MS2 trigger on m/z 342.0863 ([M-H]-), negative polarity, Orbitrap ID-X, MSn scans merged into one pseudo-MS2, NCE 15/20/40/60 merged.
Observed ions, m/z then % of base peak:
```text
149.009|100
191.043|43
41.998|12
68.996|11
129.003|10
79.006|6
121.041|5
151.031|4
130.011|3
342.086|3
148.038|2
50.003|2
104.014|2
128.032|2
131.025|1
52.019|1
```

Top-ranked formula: C15H13F4N3O2
Give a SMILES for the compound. Cc1ccc(F)cc1NC(=O)C(C)n1nc(C(F)(F)F)ccc1=O
